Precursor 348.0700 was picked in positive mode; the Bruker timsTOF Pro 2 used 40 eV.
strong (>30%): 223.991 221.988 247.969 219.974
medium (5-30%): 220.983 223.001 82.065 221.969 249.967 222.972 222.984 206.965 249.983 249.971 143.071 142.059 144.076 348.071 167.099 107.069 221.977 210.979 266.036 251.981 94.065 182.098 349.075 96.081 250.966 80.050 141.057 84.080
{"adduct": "[M+H]+", "neutral_mass": "347.0633", "precursor_ion": "C16H19BrN3O+", "fragments": "247.969 C11H7BrNO+; 220.983 C10H8BrN+; 219.974 C10H7BrN+", "formula": "C16H18BrN3O", "rdbe": "9", "groups": "amide, primary amine, benzene ring, pyridine, pyrrolidine, aryl bromide", "smiles": "c1(Br)ccc2nc(C)cc(C(=O)N3CCC(CN)C3)c2c1"}
